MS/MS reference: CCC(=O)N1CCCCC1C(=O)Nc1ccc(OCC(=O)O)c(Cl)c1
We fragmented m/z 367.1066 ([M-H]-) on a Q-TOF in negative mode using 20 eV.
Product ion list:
167.9862[0.22][C7H3ClNO2-]  183.1141[0.02][C9H15N2O2-]  287.1407[0.04][C16H19N2O3-]  308.0938[1.00][C15H17ClN2O3-]  311.0804[0.08][C14H16ClN2O4-]  323.1173[0.18][C16H20ClN2O3-]  367.1075[0.39][C17H20ClN2O5-]
CCS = 191.1
